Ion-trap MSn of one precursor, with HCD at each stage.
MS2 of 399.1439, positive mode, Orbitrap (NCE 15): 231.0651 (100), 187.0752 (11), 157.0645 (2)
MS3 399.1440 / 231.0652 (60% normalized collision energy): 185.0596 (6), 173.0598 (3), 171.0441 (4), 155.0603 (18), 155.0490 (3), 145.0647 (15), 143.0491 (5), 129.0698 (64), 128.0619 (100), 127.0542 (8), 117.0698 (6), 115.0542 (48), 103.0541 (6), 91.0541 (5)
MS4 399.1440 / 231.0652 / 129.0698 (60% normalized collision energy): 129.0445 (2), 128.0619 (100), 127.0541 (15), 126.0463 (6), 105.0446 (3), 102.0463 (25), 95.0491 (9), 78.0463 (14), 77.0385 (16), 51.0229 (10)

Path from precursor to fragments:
C22H23O7+, minus C9H12O3 gives C13H11O4+, minus C3H2O4 gives C10H9+
{"adduct": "[M+H]+", "formula": "C22H22O7", "class": "Lignan lactones", "name": "Deoxypodophyllotoxin", "smiles": "c12cc3c(cc1OCO2)C(c1cc(OC)c(OC)c(OC)c1)C1C(=O)OCC1C3"}
